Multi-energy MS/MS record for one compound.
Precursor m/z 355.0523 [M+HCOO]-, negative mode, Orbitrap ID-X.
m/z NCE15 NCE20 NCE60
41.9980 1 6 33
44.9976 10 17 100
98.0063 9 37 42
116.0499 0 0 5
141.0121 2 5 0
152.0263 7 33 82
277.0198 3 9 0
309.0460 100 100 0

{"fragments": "309.0460 C14H14ClN2O2S-, 98.0063 C4H4NS-, 41.9980 CNO-", "formula": "C14H15ClN2O2S", "smiles": "c1csc(NC(=O)NCC(OC)c2ccccc2Cl)c1"}
